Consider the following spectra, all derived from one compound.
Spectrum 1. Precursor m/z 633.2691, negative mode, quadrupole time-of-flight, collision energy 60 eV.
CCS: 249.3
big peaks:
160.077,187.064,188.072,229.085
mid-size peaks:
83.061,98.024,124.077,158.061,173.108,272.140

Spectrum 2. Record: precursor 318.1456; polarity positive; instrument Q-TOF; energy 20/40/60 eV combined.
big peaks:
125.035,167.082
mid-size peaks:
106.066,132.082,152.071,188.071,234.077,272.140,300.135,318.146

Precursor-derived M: 317.1382 from 633.2691 as [2M-H]-, 317.1383 from 318.1456 as [M+H]+.
FORMULA	C16H19N3O4
FRAGMENTS	from the [2M-H]- precursor, 272.140 C15H18N3O2-, 188.072 C11H10NO2-, 160.077 C10H10NO-, 124.077 C7H10NO-, 83.061 C4H7N2-
SMILES	CC(C)c1noc(CCC(=O)Nc2cccc(CC(=O)O)c2)n1
NAME	2-(3-{3-[3-(propan-2-yl)-1,2,4-oxadiazol-5-yl]propanamido}phenyl)acetic acid
